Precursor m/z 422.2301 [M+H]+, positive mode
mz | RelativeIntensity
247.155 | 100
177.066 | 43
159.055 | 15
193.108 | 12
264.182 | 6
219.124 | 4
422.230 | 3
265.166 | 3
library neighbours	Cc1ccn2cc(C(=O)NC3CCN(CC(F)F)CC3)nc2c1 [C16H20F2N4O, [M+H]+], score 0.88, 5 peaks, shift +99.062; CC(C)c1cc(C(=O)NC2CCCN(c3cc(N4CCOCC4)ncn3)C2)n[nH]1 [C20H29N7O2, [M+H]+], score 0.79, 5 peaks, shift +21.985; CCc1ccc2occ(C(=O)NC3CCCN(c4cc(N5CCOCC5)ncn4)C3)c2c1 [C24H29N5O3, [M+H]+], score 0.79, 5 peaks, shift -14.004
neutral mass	421.2226
candidate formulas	C22H27N7O2 (+0.5 ppm), C18H32FN3O7 (+0.9 ppm), C22H35N3OS2 (+1.6 ppm), C19H28FN7O3 (-2.2 ppm), C16H29F2N7O4 (-5.0 ppm); 42 CHNOPSFCl formulas within 5 ppm
formula	C22H27N7O2
precursor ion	C22H28N7O2+
fragments	264.182 C13H22N5O+; 247.155 C13H19N4O+; 219.124 C11H15N4O+; 193.108 C9H13N4O+; 159.055 C9H7N2O+
groups	amide; benzene ring; piperidine; morpholine; imidazole; pyrimidine
smiles	Cc1nc2c(C(=O)NC3CCCN(c4cc(N5CCOCC5)ncn4)C3)cccc2[nH]1
instrument	Orbitrap ID-X
collision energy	45% (normalized)
